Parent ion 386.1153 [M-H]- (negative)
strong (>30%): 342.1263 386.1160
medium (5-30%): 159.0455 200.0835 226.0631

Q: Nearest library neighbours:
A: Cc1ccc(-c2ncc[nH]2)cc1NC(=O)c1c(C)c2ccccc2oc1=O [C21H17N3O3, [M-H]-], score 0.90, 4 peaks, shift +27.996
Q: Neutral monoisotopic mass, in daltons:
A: 387.1219
Q: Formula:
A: C22H17N3O4
Q: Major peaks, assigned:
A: 342.1263 C21H16N3O2-, 226.0631 C12H8N3O2-, 159.0455 C10H7O2-
Q: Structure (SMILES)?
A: Cc1cc(=O)[nH]c(-c2cccc(NC(=O)c3c(C)c4ccccc4oc3=O)c2)n1
Q: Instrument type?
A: Bruker timsTOF Pro 2
Q: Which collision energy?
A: 20 eV
Q: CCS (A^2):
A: 198.8
